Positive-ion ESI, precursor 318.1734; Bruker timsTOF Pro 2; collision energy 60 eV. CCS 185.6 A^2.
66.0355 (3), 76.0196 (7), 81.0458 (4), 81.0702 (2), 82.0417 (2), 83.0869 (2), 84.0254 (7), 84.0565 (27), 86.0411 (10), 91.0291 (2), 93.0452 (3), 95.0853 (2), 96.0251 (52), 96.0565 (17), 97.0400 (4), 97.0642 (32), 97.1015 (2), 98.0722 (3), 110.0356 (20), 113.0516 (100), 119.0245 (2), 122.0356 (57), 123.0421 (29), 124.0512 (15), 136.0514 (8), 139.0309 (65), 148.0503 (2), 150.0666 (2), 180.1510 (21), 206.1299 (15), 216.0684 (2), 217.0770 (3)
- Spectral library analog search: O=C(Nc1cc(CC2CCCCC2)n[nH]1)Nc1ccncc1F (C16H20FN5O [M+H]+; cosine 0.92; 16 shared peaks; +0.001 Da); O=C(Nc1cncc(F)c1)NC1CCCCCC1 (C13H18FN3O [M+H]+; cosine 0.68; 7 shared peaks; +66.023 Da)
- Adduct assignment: [M+H]+
- Which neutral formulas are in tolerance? C13H21F2N5O2 (-0.7 ppm), C14H25FN3O2P (-2.3 ppm), C16H20FN5O (+2.9 ppm), C12H25F2NO6 (+3.6 ppm), C10H25ClFN5O3 (+9.9 ppm); 23 CHNOPSFCl formulas within 10 ppm
- Which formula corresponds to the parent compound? C16H20FN5O
- Annotated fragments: 139.0309 C6H4FN2O+; 123.0421 C5H5N3O+; 122.0356 C5H4N3O+; 113.0516 C5H6FN2+; 96.0251 C5H3FN+
- Inferred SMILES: O=C(Nc1cncc(F)c1)Nc1cc(CC2CCCCC2)n[nH]1
